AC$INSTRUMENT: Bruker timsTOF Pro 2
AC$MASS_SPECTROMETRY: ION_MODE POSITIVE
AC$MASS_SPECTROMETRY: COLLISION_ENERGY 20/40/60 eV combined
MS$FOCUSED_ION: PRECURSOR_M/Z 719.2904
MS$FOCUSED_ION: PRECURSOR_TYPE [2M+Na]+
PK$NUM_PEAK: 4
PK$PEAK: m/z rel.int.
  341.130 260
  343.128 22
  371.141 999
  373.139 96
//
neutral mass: 348.1508
formula: C18H24N2O3S
precursor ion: C36H48N4NaO6S2+
rdbe: 8
smiles: O=C(NC1CC1)C1CCCN(C(=O)CC2OCCc3ccsc32)C1
